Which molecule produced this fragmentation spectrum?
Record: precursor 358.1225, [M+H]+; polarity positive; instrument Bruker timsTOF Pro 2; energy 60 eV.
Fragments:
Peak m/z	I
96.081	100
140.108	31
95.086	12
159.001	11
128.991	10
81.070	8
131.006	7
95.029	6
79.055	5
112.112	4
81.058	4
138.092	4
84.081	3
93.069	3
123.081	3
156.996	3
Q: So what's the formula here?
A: C17H21ClFNO4
Q: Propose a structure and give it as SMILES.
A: O=C(O)CCC1CCCN(C(=O)CCOc2ccc(F)cc2Cl)C1
